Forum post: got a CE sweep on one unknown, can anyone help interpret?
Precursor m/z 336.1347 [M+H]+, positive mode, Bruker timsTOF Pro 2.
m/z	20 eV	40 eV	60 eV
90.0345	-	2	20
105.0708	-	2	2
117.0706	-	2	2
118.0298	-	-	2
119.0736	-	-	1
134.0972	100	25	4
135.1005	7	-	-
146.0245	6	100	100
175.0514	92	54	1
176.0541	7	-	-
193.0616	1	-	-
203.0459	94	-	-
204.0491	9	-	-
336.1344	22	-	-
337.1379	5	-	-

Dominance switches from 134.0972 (C9H12N+) to 146.0245 (C8H4NO2+) across the collision energy range.
1. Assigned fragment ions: 203.0459 C10H7N2O3+, 175.0514 C9H7N2O2+, 146.0245 C8H4NO2+, 134.0972 C9H12N+
2. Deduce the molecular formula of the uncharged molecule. C19H17N3O3
3. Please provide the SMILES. O=C(Cn1c(=O)[nH]c2ccccc2c1=O)N1CCc2ccccc2C1
